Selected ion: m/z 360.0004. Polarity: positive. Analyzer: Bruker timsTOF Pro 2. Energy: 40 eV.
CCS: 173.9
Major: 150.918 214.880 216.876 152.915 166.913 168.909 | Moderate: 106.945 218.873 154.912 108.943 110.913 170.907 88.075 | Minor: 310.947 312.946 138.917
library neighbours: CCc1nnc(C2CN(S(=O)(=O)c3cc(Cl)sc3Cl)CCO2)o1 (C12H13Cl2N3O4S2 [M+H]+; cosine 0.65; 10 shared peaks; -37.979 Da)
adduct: [M+NH4]+
formula: C10H12Cl2N2O3S2
fragments: 310.947 C9H9Cl2N2O2S2+, 214.880 C4HCl2O2S2+, 150.918 C4HCl2S+, 88.075 C4H10NO+
groups: methoxy, nitrile, sulfonamide, thiophene, aryl chloride
smiles: COCCN(CCC#N)S(=O)(=O)c1cc(Cl)sc1Cl
